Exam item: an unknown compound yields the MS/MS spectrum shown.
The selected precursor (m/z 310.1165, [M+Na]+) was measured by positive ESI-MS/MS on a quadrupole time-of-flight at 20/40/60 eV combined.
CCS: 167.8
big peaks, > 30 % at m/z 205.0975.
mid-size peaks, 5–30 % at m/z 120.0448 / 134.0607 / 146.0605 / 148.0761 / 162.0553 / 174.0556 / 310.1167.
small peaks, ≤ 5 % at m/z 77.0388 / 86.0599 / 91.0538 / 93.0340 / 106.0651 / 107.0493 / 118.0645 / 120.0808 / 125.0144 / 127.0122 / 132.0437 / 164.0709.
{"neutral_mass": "287.1270", "formula": "C15H17N3O3", "rdbe": "9", "smiles": "CNC(=O)C1CN(Cc2cc(C)on2)c2ccccc2O1"}
